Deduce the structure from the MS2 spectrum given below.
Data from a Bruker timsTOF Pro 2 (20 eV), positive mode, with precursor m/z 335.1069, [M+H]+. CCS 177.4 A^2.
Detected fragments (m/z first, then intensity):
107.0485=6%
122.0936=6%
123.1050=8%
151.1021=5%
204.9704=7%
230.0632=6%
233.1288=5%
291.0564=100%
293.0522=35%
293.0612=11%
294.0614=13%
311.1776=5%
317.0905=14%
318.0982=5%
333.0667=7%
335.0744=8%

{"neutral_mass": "334.0987", "precursor_ion": "C16H19N2O4S+", "fragments": "291.0564 C14H13NO4S+; 123.1050 C8H13N+; 107.0485 C7H7O+", "formula": "C16H18N2O4S", "rdbe": "9", "groups": "carboxylic acid, nitrile, sulfonamide, benzene ring, piperidine", "smiles": "N#Cc1ccccc1S(=O)(=O)N1CCC(C2(C(=O)O)CC2)CC1"}
